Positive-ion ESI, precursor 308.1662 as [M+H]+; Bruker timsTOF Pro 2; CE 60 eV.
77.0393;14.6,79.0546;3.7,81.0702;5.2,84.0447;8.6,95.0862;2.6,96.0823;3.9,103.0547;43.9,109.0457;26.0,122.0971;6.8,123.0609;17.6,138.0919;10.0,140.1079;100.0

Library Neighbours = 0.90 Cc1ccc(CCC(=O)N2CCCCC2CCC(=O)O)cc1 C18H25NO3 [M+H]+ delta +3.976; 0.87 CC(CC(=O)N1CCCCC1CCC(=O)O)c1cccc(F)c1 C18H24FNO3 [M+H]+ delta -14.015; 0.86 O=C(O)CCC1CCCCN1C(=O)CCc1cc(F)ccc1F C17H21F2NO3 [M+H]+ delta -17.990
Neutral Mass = 307.1584
Formula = C17H22FNO3
Fragments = 140.1079 C8H14NO+; 109.0457 C7H6F+; 103.0547 C8H7+
Groups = carboxylic acid; amide; benzene ring; piperidine; aryl fluoride
Smiles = O=C(O)CCC1CCCCN1C(=O)CCc1ccccc1F
